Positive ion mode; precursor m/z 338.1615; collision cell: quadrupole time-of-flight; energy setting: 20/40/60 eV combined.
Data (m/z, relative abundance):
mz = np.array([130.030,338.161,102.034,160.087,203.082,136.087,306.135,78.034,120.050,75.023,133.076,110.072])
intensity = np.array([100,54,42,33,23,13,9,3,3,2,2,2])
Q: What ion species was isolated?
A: [M+H]+
Q: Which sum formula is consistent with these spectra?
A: C18H19N5O2
Q: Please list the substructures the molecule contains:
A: amide, methoxy, nitrile, benzene ring, pyrrolidine
Q: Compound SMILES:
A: n1[nH]c(C2CC(OC)CN2C(=O)c2ccc(C#N)cc2)nc1C1CC1
